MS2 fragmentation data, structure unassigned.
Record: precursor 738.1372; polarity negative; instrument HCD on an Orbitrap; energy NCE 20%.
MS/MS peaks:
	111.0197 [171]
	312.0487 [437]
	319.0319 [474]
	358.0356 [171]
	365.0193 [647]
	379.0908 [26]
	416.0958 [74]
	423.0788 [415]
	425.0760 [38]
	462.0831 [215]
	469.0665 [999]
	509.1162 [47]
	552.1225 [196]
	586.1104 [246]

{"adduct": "[M+Cl]-", "precursor_ion": "C25H34ClN7O13PS-", "fragments": "111.0197 C4H3N2O2-", "formula": "C25H34N7O13PS", "smiles": "COC1C(OP(=O)(OCC2OC(n3cnc4c(N)ncnc43)CC2O)SCOC(=O)OC(C)C)C(CO)OC1n1ccc(=O)[nH]c1=O", "name": "Inarigivir soproxil"}
